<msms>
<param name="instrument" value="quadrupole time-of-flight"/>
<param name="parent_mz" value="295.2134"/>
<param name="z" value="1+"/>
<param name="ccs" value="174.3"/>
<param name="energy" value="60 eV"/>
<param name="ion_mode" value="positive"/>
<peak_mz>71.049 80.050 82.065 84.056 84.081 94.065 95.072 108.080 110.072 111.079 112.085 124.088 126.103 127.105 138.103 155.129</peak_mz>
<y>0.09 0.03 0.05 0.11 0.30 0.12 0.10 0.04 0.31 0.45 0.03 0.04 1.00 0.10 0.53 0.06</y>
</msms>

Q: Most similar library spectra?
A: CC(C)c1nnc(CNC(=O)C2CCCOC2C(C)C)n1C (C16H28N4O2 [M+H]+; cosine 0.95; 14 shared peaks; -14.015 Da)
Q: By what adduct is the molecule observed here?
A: [M+H]+
Q: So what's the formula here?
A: C15H26N4O2
Q: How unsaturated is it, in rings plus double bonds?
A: 5
Q: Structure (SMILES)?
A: CCC1OCCCC1C(=O)NCc1nnc(C(C)C)n1C
